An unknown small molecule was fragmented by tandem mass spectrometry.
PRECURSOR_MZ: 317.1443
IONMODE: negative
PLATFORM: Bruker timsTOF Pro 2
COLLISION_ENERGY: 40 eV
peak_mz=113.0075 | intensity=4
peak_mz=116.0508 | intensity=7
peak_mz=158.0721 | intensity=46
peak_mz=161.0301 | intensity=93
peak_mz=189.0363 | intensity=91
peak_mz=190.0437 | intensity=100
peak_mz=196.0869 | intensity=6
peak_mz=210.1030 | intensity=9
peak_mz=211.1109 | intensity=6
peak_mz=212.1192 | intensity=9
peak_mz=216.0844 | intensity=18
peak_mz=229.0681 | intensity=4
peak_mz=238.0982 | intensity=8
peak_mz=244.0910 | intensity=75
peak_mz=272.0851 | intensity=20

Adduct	[M-H]-
Precursor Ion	C16H21N4OS-
Fragments	244.0910 C13H14N3S-, 190.0437 C9H8N3S-, 158.0721 C9H8N3-
Formula	C16H22N4OS
Rdbe	8
Groups	amide, thioether, benzene ring
Smiles	Cc1ccc(-c2nnc(SC(C(=O)N(C)C)C(C)C)[nH]2)cc1
